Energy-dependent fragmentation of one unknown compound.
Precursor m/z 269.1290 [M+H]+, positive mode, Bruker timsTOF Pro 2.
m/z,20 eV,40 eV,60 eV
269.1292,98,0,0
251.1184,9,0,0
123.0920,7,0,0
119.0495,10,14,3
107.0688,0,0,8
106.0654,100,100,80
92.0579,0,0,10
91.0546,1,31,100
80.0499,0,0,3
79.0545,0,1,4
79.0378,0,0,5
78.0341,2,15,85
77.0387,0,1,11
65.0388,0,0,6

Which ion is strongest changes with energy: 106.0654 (C7H8N+) at the low end, 91.0546 (C7H7+) at the high end.
Question: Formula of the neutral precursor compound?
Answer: C16H16N2O2
Question: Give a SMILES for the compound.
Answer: CC(NC(=O)C1Cc2ccccc2O1)c1ccccn1
Question: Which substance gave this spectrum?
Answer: N-[1-(pyridin-2-yl)ethyl]-2,3-dihydro-1-benzofuran-2-carboxamide
